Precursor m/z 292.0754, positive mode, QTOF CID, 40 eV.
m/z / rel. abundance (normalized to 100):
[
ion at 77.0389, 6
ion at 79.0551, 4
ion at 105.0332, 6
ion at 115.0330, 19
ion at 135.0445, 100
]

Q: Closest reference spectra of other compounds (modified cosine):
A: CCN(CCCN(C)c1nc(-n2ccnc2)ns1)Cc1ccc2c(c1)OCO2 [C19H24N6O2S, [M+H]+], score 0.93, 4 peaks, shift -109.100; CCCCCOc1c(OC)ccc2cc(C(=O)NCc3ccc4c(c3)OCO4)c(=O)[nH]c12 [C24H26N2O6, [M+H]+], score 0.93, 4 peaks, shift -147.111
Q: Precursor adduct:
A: [M+H]+
Q: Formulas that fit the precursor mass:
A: C13H13N3O3S (+1.2 ppm), C8H14ClN7OS (+4.2 ppm), C15H14ClNO3 (+6.5 ppm); 50 CHNOPSFCl formulas within 10 ppm
Q: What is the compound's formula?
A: C13H13N3O3S
Q: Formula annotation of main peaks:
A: 135.0445 C8H7O2+, 115.0330 C4H7N2S+, 77.0389 C6H5+
Q: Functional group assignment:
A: urea, benzene ring, thiazole
Q: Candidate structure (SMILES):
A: Cc1cnc(NC(=O)NCc2ccc3c(c2)OCO3)s1
